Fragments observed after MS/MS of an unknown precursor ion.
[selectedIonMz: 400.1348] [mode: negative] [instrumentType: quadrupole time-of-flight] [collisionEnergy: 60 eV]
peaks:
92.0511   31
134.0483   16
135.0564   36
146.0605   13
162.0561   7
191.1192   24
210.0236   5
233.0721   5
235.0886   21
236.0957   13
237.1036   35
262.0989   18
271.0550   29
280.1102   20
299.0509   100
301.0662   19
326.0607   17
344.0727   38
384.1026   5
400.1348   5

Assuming [M-H]-, subtracting the adduct gives 400.1348 + 1.0073 = 401.1421 Da for the neutral.
Elemental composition C20H23N3O4S (+2.9 ppm, RDBE 11), picked from 133 formulas within 10 ppm.
Key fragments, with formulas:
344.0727 C16H14N3O4S-, loss of butene (C4H8)
326.0607 C16H12N3O3S-, loss of C4H10O
301.0662 C15H13N2O3S-, loss of C5H9NO
299.0509 C15H11N2O3S-, loss of C5H11NO
271.0550 C14H11N2O2S-, loss of C6H11NO2
191.1192 C11H15N2O-, loss of C9H7NO3S
135.0564 C7H7N2O-, loss of C13H15NO3S
134.0483 C7H6N2O-, loss of C13H16NO3S
92.0511 C6H6N-, loss of C14H16N2O4S
The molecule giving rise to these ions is CC(C)(C)NC(=O)c1ccc(NS(=O)(=O)c2ccc3c(c2)CCC(=O)N3)cc1 (C20H23N3O4S).
